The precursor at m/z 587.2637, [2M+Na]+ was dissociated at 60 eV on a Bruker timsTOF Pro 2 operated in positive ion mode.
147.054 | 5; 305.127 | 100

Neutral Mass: 282.1368
Formula: C17H18N2O2
Precursor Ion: C34H36N4NaO4+
Fragments: 305.127 C17H18N2NaO2+; 147.054 C6H8N2NaO+
Smiles: c1(NC(=O)Cc2ccc3c(c2)CCC3)ncccc1OC
